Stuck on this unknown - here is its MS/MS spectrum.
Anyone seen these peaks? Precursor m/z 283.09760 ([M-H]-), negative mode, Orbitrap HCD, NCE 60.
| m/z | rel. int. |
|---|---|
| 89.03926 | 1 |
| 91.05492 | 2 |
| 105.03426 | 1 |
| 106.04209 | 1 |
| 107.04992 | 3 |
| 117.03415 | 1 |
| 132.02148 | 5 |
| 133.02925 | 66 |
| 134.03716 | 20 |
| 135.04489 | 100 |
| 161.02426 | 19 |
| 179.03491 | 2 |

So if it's [M-H]-, the molecule itself is 283.09760 + 1.0073 = 284.1049 Da.
Exam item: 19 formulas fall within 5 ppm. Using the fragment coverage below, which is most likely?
C17H16O4 +0.1 ppm, 100%
C7H14F2N6O4 +1.5 ppm, 99%
C10H16N6O2S -2.4 ppm, 91%
C11H17N4O3P +3.7 ppm, 99%
C14H17FO5 -4.0 ppm, 100%
Fragment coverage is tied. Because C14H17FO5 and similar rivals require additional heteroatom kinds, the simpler C17H16O4 is chosen (+0.1 ppm; RDBE 10).
What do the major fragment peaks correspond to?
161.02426 C9H5O3-, loss of C8H10O
135.04489 C8H7O2-, loss of C9H8O2
134.03716 C8H6O2-, loss of C9H9O2
133.02925 C8H5O2-, loss of C9H10O2
132.02148 C8H4O2-, loss of C9H11O2
107.04992 C7H7O-, loss of C10H8O3
Fragment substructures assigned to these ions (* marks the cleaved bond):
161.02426 *C(=O)C=Cc1ccc(O)c(O)c1
135.04489 *C=Cc1ccc(O)c(O)c1
134.03716 *C=Cc1ccc(O)c(O)c1
133.02925 *C=Cc1ccc(O)c(O)c1
What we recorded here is Caffeic acid phenethyl ester, with formula C17H16O4 and SMILES O=C(C=Cc1ccc(O)c(O)c1)OCCc1ccccc1.
State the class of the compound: Hydroxycinnamic acids and derivatives
